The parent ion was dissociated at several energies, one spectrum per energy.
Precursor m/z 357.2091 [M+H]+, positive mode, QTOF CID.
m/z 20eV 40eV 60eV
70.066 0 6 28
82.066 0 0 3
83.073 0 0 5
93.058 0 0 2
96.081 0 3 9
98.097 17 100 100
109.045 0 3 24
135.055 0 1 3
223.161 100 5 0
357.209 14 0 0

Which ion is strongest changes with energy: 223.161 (C13H20FN2+) at the low end, 98.097 (C6H12N+) at the high end.
Molecular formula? C20H25FN4O
What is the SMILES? CN1CCC(N(Cc2ccccc2F)C(=O)NCc2ccncc2)CC1
